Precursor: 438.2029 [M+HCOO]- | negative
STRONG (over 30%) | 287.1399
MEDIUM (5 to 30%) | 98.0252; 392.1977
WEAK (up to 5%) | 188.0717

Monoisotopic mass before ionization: 393.2052. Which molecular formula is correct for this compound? C23H27N3O3. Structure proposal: c1cc(CNC(=O)C2CC(=O)N(c3ccccc3)C2)cc(C(=O)NC(C)CC)c1. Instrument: Bruker timsTOF Pro 2. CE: stepped 20/40/60 eV. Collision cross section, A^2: 206.9.
